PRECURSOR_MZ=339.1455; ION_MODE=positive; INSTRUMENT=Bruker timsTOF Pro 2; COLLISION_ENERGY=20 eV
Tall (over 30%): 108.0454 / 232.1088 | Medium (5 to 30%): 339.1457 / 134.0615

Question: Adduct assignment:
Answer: [M+H]+
Question: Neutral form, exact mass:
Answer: 338.1379
Question: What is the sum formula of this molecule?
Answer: C18H18N4O3
Question: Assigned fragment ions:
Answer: 232.1088 C12H14N3O2+, 134.0615 C8H8NO+, 108.0454 C6H6NO+
Question: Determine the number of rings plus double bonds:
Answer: 12
Question: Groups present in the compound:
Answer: amide; lactam; benzene ring; piperazine
Question: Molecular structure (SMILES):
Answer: Cc1[nH]ccc1C(=O)N1CCNC(=O)C1Cc1nc2ccccc2o1
